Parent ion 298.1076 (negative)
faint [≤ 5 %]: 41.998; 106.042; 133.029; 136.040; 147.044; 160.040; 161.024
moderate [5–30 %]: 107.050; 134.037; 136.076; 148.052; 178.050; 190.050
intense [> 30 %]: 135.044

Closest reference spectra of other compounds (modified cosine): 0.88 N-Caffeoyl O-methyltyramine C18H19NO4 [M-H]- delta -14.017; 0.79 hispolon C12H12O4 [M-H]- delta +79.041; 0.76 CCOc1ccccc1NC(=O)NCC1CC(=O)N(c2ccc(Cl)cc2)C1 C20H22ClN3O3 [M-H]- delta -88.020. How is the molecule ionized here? [M-H]-. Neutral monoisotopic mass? 299.1158. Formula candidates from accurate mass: C15H19F2NOS (-2.2 ppm), C17H17NO4 (-2.9 ppm), C8H19FN5O4P (-3.3 ppm), C11H22ClNO6 (+4.4 ppm); 17 CHNOPSFCl formulas within 5 ppm. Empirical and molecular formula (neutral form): C17H17NO4. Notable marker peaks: 41.998 = cyanate. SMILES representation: c1cc(C=CC(=O)NCCc2ccc(O)cc2)cc(O)c1O. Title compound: n-trans-caffeoyltyramine. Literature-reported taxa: Lycium chinense, Limoniastrum guyonianum, Ceratostigma willmottianum and 3 more. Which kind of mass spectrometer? Orbitrap ID-X. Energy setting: NCE 60.
